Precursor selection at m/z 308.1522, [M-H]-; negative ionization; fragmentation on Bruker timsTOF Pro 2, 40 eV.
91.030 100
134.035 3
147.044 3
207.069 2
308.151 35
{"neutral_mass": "309.1590", "formula": "C17H19N5O", "fragments": "134.035 C6H4N3O-, 91.030 C5H3N2-", "rdbe": "11", "smiles": "c1c(C#N)c[nH]c1C(=O)NCC1CCN(C)C1c1cccnc1"}
